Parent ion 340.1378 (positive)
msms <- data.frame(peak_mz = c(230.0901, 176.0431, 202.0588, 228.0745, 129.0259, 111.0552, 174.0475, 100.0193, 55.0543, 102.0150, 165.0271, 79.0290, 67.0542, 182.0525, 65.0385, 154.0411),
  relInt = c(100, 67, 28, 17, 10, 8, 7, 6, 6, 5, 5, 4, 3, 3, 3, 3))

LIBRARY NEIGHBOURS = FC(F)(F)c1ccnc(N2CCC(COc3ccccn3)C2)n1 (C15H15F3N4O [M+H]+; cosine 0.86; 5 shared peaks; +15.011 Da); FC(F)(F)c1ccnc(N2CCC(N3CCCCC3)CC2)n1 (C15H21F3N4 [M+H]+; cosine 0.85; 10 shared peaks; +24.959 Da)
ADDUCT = [M+H]+
NEUTRAL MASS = 339.1307
FORMULA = C15H16F3N5O
SMILES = Cc1cnc(OC2CCN(c3nccc(C(F)(F)F)n3)CC2)nc1
INSTRUMENT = Orbitrap ID-X, MSn scans merged into one pseudo-MS2
COLLISION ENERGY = NCE 15/20/40/60 merged
